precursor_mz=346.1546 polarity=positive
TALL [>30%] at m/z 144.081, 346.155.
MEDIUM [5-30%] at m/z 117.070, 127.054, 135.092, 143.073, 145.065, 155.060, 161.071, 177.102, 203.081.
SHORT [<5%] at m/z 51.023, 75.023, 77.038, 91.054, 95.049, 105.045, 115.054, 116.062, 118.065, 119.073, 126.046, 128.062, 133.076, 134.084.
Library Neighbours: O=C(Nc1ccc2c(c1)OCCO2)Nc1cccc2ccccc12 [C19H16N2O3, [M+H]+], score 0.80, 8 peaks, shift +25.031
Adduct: [M+H]+
Formula: C21H19N3O2
Diagnostic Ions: 77.038 = phenyl
Smiles: CC(=O)N1CCc2cc(NC(=O)Nc3cccc4ccccc34)ccc21
Instrument: Orbitrap ID-X, MSn scans merged into one pseudo-MS2
Collision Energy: merged NCE 20/30/40/60
